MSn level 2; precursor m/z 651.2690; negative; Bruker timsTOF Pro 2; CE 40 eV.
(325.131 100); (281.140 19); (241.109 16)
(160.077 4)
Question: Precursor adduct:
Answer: [2M-H]-
Question: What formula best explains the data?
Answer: C17H18N4O3
Question: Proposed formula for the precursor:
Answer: C34H35N8O6-
Question: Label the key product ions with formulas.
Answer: 325.131 C17H17N4O3-, 281.140 C16H17N4O-, 241.109 C13H13N4O-
Question: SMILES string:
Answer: n1(C2CC2)c(CNC(=O)c2cccc(C(=O)O)c2)nnc1C1CC1
